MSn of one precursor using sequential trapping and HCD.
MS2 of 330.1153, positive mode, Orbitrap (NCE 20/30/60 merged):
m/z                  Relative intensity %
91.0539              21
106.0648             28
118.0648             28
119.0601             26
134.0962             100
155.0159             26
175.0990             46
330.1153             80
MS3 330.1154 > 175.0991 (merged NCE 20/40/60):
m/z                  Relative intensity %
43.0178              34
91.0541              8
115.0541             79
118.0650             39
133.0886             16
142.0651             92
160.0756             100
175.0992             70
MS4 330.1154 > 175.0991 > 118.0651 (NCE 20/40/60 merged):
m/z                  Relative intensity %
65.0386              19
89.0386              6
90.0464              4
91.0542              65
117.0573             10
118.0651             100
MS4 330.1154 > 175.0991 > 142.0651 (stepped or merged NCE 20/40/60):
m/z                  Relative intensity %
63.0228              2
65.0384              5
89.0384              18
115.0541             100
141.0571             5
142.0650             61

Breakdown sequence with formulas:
C18H20NO3S+ -(C7H7O2S)-> C11H13NO+ -(C3H5O)-> C8H8N+
C18H20NO3S+ -(C7H7O2S)-> C11H13NO+ -(CH5O)-> C10H8N+
adduct	[M+H]+
formula	C18H19NO3S
smiles	C1c2ccccc2N(C(=O)CS(=O)(=O)c2ccc(C)cc2)C1C
